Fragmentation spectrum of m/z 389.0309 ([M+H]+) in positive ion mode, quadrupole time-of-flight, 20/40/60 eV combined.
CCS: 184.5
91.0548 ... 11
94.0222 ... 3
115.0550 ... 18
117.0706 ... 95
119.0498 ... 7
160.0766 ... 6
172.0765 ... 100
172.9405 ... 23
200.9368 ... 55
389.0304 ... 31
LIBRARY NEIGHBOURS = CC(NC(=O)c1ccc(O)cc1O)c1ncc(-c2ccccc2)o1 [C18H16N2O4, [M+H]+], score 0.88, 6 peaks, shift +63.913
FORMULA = C18H14BrFN2O2
PRECURSOR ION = C18H15BrFN2O2+
FRAGMENTS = 172.9405 C6H3BrF+, 94.0222 C6H3F+
SMILES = Cc1ccc(-c2cnc(CNC(=O)c3cc(F)ccc3Br)o2)cc1
